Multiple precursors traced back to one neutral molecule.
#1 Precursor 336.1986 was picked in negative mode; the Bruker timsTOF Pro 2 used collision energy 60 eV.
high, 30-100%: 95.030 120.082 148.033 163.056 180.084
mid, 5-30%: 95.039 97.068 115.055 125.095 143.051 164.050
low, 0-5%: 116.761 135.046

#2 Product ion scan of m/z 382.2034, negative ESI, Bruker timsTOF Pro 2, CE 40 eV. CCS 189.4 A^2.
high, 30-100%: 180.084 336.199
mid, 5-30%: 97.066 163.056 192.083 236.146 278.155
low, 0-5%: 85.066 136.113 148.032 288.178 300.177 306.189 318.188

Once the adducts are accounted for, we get 337.2059 from 336.1986 as [M-H]-, 337.2052 from 382.2034 as [M+HCOO]-.
formula	C19H28FNO3
fragments	from the [M-H]- precursor, 180.084 C10H11FNO-, 148.033 C9H5FO-, 120.082 C8H10N-, 97.068 C6H9O-, 95.030 C6H4F-
smiles	CC(CC(=O)NCC(C)(C)C1(O)CCOCC1)c1ccc(F)cc1
name	3-(4-fluorophenyl)-N-[2-(4-hydroxyoxan-4-yl)-2-methylpropyl]butanamide
